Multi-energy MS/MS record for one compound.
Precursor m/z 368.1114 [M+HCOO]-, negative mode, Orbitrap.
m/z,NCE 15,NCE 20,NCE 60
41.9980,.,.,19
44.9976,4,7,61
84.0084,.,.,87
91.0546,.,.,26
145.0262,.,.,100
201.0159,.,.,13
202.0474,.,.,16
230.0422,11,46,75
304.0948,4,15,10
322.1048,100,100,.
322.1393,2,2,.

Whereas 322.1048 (C17H15F3NO2-) is the most intense fragment under gentle conditions, 145.0262 (C7H4F3-) prevails under harsh ones.
Question: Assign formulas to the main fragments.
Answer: 322.1048 C17H15F3NO2-; 304.0948 C17H13F3NO-; 145.0262 C7H4F3-; 91.0546 C7H7-; 84.0084 C3H2NO2-; 41.9980 CNO-
Question: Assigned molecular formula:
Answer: C17H16F3NO2
Question: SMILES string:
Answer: FC(F)(F)c1cccc(C(=O)NCC(O)Cc2ccccc2)c1
